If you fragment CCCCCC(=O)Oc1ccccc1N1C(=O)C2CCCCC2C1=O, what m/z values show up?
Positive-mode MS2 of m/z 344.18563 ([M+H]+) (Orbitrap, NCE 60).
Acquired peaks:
41.03836 24 C3H5+
43.05403 40 C3H7+
67.05383 33 C5H7+
71.08510 32 C5H11+
81.06938 67 C6H9+
107.04865 31 C7H7O+
108.04385 36 C6H6NO+
134.05954 46 C8H8NO+
136.03893 43 C7H6NO2+
146.05942 48 C9H8NO+
200.10678 100 C13H14NO+
